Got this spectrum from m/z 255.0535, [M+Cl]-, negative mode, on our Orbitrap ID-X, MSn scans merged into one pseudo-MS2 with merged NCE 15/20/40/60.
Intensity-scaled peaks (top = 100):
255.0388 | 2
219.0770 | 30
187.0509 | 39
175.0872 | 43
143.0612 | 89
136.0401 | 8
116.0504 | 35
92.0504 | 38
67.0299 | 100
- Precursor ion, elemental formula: C11H12ClN2O3-
- What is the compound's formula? C11H12N2O3
- Total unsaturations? 7
- In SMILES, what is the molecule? O=C(Nc1ccc(C(=O)O)cc1)NC1CC1
